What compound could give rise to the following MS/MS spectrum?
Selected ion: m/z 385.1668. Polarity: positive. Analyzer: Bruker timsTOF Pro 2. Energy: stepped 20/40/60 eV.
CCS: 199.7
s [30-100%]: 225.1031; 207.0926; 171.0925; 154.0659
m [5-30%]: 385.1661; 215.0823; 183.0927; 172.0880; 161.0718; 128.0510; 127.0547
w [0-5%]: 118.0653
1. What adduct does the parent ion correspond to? [M+H]+
2. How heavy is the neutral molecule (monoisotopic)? 384.1586
3. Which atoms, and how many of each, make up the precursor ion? C23H21N4O2+
4. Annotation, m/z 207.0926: C14H11N2+
5. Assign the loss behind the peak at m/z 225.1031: C9H8N2O
6. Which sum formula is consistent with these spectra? C23H20N4O2
7. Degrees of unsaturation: 16
8. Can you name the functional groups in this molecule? amide; benzene ring; pyridine; pyrimidine
9. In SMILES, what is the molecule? Cc1cccc2c(=O)n(CCC(=O)Nc3ccc(-c4ccccc4)cn3)cnc12
